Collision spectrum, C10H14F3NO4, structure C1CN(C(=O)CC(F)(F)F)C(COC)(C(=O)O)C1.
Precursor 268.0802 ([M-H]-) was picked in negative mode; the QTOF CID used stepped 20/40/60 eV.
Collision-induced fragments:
268.081 6
192.064 3
172.058 23
158.082 100
152.052 19
150.036 7
132.045 15
130.029 3
108.991 10
102.035 2
82.066 5
80.051 2
